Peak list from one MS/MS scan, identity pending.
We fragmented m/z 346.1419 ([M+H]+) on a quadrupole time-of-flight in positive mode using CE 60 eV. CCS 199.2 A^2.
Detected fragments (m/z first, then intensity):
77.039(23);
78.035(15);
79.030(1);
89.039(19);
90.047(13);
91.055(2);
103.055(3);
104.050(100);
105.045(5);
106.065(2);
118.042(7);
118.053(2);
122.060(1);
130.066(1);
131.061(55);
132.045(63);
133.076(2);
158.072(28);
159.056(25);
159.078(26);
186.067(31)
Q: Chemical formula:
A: C18H15N7O
Q: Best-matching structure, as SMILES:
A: Cc1cc(-n2cncn2)ccc1C(=O)Nc1ccc(-n2nccn2)cc1
